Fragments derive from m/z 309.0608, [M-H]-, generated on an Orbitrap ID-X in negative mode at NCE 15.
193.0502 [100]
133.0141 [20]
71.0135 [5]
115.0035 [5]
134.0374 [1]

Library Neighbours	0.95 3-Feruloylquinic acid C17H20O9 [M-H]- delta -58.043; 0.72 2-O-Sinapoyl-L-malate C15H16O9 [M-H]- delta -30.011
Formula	C14H14O8
Fragments	193.0502 C10H9O4-, 133.0141 C4H5O5-, 71.0135 C3H3O2-
Class	Hydroxycinnamic acids and derivatives
Np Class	Shikimates and Phenylpropanoids; Phenylpropanoids (C6-C3); Cinnamic acids and derivatives
Smiles	COc1cc(C=CC(=O)OC(CC(=O)O)C(=O)O)ccc1O
Name	feruloyl malate
Main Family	Fabaceae
